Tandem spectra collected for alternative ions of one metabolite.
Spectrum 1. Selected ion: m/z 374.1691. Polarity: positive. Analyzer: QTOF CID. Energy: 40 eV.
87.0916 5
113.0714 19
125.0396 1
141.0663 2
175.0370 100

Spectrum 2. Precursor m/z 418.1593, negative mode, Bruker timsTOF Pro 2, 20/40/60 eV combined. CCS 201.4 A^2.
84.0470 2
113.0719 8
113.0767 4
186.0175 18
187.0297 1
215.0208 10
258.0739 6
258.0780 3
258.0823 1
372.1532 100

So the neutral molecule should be 373.1618 from 374.1691 as [M+H]+; 373.1611 from 418.1593 as [M+HCOO]-.
1. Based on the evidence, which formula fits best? C17H22F3N3O3
2. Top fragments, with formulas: from the [M+HCOO]- precursor, 372.1532 C17H21F3N3O3-; 215.0208 C9H4F3NO2-; 186.0175 C8H3F3NO-; 113.0719 C5H9N2O-
3. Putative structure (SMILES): CC(C)Oc1ccc(CNC(=O)N2CCNC(=O)C2C)c(C(F)(F)F)c1
